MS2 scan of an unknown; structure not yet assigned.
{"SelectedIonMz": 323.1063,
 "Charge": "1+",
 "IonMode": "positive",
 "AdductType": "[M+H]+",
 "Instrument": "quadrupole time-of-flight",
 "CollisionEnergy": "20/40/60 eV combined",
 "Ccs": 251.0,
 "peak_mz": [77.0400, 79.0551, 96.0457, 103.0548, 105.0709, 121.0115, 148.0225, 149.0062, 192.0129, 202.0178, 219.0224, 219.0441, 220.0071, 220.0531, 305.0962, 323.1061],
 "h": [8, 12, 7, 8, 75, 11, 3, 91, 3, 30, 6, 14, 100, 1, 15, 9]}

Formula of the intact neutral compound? C15H18N2O4S
Groups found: amide, benzene ring
Can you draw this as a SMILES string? Cc1cc(CS(=O)(=O)CC(=O)NC(C)c2ccccc2)no1
